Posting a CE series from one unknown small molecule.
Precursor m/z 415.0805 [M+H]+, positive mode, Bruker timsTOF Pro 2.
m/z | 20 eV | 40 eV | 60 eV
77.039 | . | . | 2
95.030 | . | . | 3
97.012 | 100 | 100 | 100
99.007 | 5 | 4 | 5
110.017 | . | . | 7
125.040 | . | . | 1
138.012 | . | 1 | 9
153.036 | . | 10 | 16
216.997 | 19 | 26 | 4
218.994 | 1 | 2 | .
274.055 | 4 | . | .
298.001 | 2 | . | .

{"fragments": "216.997 C8H6FO4S+; 153.036 C8H6FO2+", "formula": "C17H19FN2O5S2", "smiles": "CCN(CC(=O)NCc1cccs1)S(=O)(=O)c1cccc(F)c1C(=O)OC"}
